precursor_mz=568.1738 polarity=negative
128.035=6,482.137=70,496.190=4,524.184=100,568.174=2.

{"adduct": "[M-H]-", "formula": "C28H31N3O8S", "smiles": "c1ccc(OC)c(C(Cn2c(=O)n(C(C)(C)C(=O)O)c(=O)c3c(C)c(-c4ncco4)sc32)OC2CCOCC2)c1", "name": "Firsocostat", "instrument": "Orbitrap ID-X", "collision_energy": "15% (normalized)"}
